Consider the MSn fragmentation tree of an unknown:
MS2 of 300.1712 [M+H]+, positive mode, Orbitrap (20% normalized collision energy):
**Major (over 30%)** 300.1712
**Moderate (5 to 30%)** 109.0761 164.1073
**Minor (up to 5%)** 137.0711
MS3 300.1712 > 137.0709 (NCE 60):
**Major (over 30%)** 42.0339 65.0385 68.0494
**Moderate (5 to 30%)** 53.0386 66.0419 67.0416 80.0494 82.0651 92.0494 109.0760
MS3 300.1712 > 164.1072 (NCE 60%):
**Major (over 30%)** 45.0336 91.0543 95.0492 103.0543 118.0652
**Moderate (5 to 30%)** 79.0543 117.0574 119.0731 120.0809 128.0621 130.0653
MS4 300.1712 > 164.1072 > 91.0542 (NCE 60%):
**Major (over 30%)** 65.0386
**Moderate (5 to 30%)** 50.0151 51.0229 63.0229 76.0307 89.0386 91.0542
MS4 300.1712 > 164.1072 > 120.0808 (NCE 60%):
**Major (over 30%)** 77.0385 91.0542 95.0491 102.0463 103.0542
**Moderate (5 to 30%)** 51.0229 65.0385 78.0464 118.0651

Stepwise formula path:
C17H22N3O2+ -(C10H13NO)-> C7H9N2O+
C17H22N3O2+ -(C7H8N2O)-> C10H14NO+ -(C3H7NO)-> C7H7+
C17H22N3O2+ -(C7H8N2O)-> C10H14NO+ -(C2H4O)-> C8H10N+
Proposed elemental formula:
C17H21N3O2
Compound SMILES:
Cc1n[nH]c(C)c1CC(=O)N1CCOC(c2ccccc2)C1
